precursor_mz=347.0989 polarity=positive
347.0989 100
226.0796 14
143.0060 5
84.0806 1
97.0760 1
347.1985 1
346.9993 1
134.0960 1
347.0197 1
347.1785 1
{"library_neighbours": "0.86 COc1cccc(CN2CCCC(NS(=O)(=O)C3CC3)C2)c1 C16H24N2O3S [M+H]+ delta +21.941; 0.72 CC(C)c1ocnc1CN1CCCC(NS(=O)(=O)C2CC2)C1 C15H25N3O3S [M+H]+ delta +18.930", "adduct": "[M+H]+", "neutral_mass": "346.0918", "formula": "C15H20ClFN2O2S", "fragments": "226.0796 C12H14ClFN+; 143.0060 C7H5ClF+", "smiles": "O=S(=O)(NC1CCCN(Cc2c(F)cccc2Cl)C1)C1CC1", "instrument": "Orbitrap ID-X", "collision_energy": "NCE 20%"}
